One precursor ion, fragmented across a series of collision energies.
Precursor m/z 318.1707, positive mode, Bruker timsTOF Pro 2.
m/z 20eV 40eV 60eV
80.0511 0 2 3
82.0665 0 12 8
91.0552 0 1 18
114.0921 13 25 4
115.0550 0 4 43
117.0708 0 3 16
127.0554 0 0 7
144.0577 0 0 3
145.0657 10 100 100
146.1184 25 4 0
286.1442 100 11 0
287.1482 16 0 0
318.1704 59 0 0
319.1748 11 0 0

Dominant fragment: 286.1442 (C17H20NO3+) at low energy, 145.0657 (C10H9O+) at high energy.
adduct: [M+H]+
formula: C18H23NO4
name: 1-[(2S,4S)-4-methoxy-2-(methoxymethyl)pyrrolidin-1-yl]-2-(2-methyl-1-benzofuran-3-yl)ethan-1-one
smiles: COCC1CC(OC)CN1C(=O)Cc1c(C)oc2ccccc12
